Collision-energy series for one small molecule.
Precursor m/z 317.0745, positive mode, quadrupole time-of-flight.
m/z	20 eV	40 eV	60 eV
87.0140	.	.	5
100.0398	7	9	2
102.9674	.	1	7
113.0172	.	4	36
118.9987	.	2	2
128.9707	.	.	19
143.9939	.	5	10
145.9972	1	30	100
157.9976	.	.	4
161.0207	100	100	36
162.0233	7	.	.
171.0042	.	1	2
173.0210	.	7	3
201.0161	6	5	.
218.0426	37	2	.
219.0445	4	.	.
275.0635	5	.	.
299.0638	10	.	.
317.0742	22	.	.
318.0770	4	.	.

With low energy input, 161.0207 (C5H9N2S2+) is the prominent product ion; with high energy input, 145.9972 (C4H6N2S2+) is.
ADDUCT: [M+H]+
FRAGMENTS: 299.0638 C11H15N4O2S2+; 218.0426 C7H12N3OS2+; 161.0207 C5H9N2S2+; 145.9972 C4H6N2S2+; 128.9707 C4H3NS2+; 113.0172 C4H5N2S+
FORMULA: C11H16N4O3S2
SMILES: CSc1sc(NC(=O)CNC(=O)CNC(C)=O)nc1C
